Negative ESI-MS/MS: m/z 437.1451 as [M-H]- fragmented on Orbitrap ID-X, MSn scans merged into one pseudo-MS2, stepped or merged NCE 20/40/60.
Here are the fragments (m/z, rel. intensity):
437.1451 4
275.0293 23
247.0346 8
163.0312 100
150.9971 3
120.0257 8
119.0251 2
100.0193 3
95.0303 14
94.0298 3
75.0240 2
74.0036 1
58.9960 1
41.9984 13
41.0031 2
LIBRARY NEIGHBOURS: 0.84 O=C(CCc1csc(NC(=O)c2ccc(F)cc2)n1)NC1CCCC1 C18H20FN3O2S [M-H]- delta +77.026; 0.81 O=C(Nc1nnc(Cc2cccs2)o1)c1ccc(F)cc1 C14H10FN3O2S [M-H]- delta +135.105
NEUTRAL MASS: 438.1526
CANDIDATE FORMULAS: C23H23FN4O2S (-0.5 ppm), C24H24FN2O3P (+3.5 ppm), C18H18F4N8O (-3.6 ppm), C16H25F6N2O3P (+3.8 ppm), C14H22F3N8O3P (+4.4 ppm); 116 CHNOPSFCl formulas within 5 ppm
FORMULA: C23H23FN4O2S
PRECURSOR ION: C23H22FN4O2S-
FRAGMENTS: 275.0293 C13H8FN2O2S-; 95.0303 C6H4F-; 41.9984 CNO-
DIAGNOSTIC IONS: 41.9984 = cyanate
GROUPS: amide; aniline nitrogen; benzene ring; piperazine; thiazole; aryl fluoride
SMILES: O=C(Nc1nc(CCC(=O)N2CCN(c3ccccc3)CC2)cs1)c1ccc(F)cc1
